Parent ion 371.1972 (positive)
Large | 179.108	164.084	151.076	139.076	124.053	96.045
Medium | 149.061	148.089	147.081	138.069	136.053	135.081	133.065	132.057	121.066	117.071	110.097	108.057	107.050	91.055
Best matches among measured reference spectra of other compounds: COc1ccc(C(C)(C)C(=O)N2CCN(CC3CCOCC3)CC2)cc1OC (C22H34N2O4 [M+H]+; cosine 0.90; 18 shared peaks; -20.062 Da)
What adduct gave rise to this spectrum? [M+H]+
Neutral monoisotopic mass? 370.1893
Candidate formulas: C14H23F5N6 (-1.4 ppm), C21H26N2O4 (+1.8 ppm), C17H33F2O2PS (-2.1 ppm), C20H31ClO4 (-3.1 ppm), C16H26F4N2O3 (+5.3 ppm); 62 CHNOPSFCl formulas within 10 ppm
Formula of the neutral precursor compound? C21H26N2O4
Any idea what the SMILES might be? COc1ccc(C(C)(C)C(=O)N2CCC(Oc3cccnc3)C2)cc1OC
Instrument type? Bruker timsTOF Pro 2
CE: 60 eV
CCS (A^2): 183.2
